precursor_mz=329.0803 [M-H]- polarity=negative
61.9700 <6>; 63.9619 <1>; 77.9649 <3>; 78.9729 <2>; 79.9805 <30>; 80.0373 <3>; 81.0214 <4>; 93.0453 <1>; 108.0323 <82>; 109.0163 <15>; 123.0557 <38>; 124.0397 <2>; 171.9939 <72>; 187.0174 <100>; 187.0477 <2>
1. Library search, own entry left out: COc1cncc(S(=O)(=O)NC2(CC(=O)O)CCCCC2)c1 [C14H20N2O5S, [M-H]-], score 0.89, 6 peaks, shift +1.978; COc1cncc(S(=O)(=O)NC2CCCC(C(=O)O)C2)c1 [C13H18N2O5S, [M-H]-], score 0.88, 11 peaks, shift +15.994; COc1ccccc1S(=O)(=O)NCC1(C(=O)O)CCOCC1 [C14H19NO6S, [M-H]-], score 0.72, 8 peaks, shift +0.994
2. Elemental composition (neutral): C13H18N2O6S
3. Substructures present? carboxylic acid, methoxy, sulfonamide, pyridine
4. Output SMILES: COc1cncc(S(=O)(=O)NCC2(C(=O)O)CCOCC2)c1
5. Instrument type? Orbitrap ID-X
6. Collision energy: NCE 60
